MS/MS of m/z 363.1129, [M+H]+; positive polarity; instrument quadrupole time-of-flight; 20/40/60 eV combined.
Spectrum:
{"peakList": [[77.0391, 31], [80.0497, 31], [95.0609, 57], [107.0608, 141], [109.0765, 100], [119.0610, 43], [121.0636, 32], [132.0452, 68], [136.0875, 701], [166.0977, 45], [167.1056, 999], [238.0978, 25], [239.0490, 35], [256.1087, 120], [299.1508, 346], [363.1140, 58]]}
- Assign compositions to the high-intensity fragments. 136.0875 C7H10N3+; 132.0452 C8H6NO+; 109.0765 C6H9N2+; 107.0608 C6H7N2+; 95.0609 C5H7N2+
- What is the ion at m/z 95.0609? C5H7N2+
- If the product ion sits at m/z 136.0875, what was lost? C9H9NO4S
- Telltale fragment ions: 77.0391 = phenyl
- What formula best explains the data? C16H18N4O4S
- Compound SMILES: Cn1cc(C2CN(S(=O)(=O)Cc3noc4ccccc34)CCO2)cn1
